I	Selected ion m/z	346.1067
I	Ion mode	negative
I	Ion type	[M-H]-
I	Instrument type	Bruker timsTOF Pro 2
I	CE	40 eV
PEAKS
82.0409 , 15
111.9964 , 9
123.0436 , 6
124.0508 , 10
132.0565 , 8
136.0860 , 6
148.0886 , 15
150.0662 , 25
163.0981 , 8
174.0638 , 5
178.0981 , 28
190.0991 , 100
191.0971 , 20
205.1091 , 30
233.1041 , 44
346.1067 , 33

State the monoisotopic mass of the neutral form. 347.1149
Proposed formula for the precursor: C16H17ClN5O2-
Looking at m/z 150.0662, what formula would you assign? C7H8N3O-
Neutral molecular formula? C16H18ClN5O2
Detected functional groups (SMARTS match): amide; pyridine; piperidine; pyrazole; aryl chloride
Elucidated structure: CC(=O)Nc1c[nH]nc1C1CCCN(C(=O)c2ccncc2Cl)C1
Common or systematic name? N-{3-[1-(3-chloropyridine-4-carbonyl)piperidin-3-yl]-1H-pyrazol-4-yl}acetamide
